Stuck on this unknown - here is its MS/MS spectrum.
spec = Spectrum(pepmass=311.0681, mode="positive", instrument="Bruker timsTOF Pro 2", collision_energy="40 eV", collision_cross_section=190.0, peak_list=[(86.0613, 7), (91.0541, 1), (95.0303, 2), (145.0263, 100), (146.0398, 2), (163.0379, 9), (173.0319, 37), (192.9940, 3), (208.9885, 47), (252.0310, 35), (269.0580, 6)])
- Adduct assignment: [M+H]+
- From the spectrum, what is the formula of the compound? C11H13F3N2O3S
- Top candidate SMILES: CC(=O)NCCNS(=O)(=O)c1cccc(C(F)(F)F)c1
